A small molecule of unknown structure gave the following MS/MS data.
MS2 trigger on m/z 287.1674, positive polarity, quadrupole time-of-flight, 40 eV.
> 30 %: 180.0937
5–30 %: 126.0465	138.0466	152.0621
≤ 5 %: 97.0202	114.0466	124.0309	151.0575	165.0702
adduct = [M+H]+
neutral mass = 286.1594
precursor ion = C16H20FN4+
fragments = 180.0937 C9H11FN3+; 152.0621 C7H7FN3+; 126.0465 C5H5FN3+
formula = C16H19FN4
rdbe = 9
groups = aniline nitrogen; benzene ring; pyrrolidine; pyrimidine; aryl fluoride
smiles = CN(CC1CCCN1c1cc(F)ncn1)c1ccccc1
